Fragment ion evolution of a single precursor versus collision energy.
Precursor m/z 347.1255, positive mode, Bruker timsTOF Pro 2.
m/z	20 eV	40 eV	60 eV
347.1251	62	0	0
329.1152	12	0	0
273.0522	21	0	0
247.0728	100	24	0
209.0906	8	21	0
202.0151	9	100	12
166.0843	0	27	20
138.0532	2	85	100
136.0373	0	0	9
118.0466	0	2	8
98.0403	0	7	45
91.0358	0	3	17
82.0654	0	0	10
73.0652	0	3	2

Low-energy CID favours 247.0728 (C7H14F3N2O2S+), whereas high-energy CID favours 138.0532 (C5H7F3N+).
{"adduct": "[M+H]+", "fragments": "329.1152 C12H20F3N2O3S+, 273.0522 C8H12F3N2O3S+, 247.0728 C7H14F3N2O2S+, 202.0151 C5H7F3NO2S+, 166.0843 C7H11F3N+, 138.0532 C5H7F3N+, 91.0358 C4H5F2+, 82.0654 C5H8N+", "formula": "C12H21F3N2O4S", "smiles": "CC(C)C(O)C(=O)N1CC(C(F)(F)F)C(S(=O)(=O)N(C)C)C1"}
